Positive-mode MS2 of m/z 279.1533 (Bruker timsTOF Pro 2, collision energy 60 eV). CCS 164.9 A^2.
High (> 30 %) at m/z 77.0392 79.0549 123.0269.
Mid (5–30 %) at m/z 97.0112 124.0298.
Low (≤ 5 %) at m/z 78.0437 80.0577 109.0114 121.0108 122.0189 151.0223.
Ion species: [M+H]+. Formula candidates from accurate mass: C15H22N2OS (+2.7 ppm), C13H27O2PS (-3.3 ppm), C11H22N2O6 (-6.3 ppm), C12H20F2N2O3 (+6.6 ppm); 18 CHNOPSFCl formulas within 10 ppm. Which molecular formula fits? C15H22N2OS. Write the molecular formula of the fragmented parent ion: C15H23N2OS+. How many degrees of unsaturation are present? 6. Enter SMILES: CC(N)C1CCCN(C(=O)c2sccc2C2CC2)C1.
